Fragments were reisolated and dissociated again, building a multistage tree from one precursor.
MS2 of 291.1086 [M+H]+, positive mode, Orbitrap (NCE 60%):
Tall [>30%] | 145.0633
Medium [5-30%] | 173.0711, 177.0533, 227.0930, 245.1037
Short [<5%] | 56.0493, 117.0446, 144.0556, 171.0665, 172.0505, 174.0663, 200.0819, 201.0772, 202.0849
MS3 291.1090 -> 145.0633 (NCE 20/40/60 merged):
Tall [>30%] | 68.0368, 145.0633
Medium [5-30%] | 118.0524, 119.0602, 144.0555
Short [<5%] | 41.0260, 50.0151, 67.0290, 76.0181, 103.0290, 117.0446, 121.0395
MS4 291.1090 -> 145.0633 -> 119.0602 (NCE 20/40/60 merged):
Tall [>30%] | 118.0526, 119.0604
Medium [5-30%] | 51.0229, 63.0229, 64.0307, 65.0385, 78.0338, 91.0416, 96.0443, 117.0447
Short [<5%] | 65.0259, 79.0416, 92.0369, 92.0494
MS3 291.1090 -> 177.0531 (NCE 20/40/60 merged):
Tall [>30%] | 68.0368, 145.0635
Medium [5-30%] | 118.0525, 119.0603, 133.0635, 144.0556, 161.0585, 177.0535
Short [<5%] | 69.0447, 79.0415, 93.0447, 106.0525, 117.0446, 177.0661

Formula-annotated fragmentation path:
C13H15N4O4+ -(C5H8NO4)-> C8H7N3+ -(CN)-> C7H7N2+
Which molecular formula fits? C13H14N4O4. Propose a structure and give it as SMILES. CC(O)(CNC(=O)c1ccc(-n2ccnc2)nc1)C(=O)O.
